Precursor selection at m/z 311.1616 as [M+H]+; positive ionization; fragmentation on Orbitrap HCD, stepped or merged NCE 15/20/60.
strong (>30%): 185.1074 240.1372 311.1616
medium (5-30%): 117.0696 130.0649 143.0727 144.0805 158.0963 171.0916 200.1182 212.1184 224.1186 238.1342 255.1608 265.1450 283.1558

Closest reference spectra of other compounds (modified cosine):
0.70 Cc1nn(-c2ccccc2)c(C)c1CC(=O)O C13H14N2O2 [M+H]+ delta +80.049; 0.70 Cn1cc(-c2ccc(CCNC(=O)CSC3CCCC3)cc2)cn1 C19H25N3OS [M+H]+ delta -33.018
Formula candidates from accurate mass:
C16H18N6O (+0.4 ppm), C8H20ClFN10 (-0.6 ppm), C15H28ClFOS (+3.2 ppm), C15H31ClS2 (-4.0 ppm), C15H22N2O5 (+4.7 ppm); 18 CHNOPSFCl formulas within 5 ppm
Candidate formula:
C16H18N6O
Anyone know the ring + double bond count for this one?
11
Molecular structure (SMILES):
Cn1cc(-c2ccc(CCNC(=O)c3cn(C)nn3)cc2)cn1
